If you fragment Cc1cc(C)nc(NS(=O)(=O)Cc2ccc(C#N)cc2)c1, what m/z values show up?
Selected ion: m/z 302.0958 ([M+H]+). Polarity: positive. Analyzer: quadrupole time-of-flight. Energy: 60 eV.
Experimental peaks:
116.0500 <1.00> 94.0656 <0.91> 89.0389 <0.91> 95.0731 <0.51> 122.0845 <0.32> 80.0495 <0.14> 77.0385 <0.10> 79.0542 <0.09>
Collision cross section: 163.7
